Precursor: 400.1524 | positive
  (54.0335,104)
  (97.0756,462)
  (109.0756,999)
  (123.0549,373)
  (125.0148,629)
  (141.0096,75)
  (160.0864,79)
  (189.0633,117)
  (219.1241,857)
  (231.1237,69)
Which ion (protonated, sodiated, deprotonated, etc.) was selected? [M+H]+
Anyone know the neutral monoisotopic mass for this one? 399.1462
Formulas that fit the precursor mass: C19H26ClNO6 (+0.6 ppm), C23H20F3NO2 (+1.3 ppm), C20H22ClN5O2 (-2.7 ppm); 61 CHNOPSFCl formulas within 5 ppm
Which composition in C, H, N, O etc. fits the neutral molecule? C20H22ClN5O2
Note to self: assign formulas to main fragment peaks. 219.1241 C11H15N4O+; 125.0148 C7H6Cl+; 109.0756 C6H9N2+
Hydrogen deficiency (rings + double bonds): 12
Best-matching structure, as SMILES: Cc1cc(C)n(-c2nc(C)c(C)c(=O)n2CC(=O)NCc2ccccc2Cl)n1
MS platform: Orbitrap ID-X
CE: NCE 60
